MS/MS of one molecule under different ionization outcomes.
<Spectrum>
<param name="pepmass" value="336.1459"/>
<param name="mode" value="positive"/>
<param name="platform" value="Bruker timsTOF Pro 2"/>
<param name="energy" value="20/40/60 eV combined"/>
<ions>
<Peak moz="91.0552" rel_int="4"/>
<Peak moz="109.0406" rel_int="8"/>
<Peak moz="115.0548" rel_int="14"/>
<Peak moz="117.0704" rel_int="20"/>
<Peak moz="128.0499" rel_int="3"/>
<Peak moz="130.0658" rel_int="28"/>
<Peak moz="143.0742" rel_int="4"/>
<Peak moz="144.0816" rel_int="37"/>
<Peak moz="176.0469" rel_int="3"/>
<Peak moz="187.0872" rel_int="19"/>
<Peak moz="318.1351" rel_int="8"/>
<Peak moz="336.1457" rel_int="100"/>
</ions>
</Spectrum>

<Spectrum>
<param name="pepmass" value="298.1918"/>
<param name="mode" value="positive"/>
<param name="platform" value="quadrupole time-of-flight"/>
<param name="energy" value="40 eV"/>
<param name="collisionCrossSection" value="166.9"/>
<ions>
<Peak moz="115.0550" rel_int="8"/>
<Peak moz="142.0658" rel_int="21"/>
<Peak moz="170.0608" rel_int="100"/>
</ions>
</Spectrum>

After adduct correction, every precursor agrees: 297.1827 from 336.1459 as [M+K]+, 297.1845 from 298.1918 as [M+H]+.
Formula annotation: C18H23N3O. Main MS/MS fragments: from the [M+H]+ precursor, 170.0608 C11H8NO+, 142.0658 C10H8N+. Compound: methyl({[1-(2-methylquinoline-8-carbonyl)piperidin-3-yl]methyl})amine. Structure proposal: CNCC1CCCN(C(=O)c2cccc3ccc(C)nc23)C1.
